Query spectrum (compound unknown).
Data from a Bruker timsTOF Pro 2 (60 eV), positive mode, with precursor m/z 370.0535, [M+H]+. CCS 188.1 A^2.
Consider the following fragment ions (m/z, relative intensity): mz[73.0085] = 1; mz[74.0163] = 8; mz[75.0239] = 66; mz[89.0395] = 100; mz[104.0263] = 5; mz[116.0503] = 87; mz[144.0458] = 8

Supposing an [M+H]+ ion, M works out to 370.0535 - 1.0073 = 369.0462 Da.
Formula: C17H12ClN5OS, +3.0 ppm, RDBE 14 (one of 152 candidates at 10 ppm).
Fragment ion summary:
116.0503 C8H6N+, loss of C9H7ClN4OS
89.0395 C7H5+, loss of C10H8ClN5OS
75.0239 C6H3+, loss of C11H10ClN5OS
74.0163 C6H2+, loss of C11H11ClN5OS
Observed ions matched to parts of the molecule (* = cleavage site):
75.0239 *c1cccc(*)c1
74.0163 *c1cccc(*)c1
Taken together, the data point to CN(C(=O)c1cccc(-n2ccnn2)c1)c1nc2ccc(Cl)cc2s1 (C17H12ClN5OS).
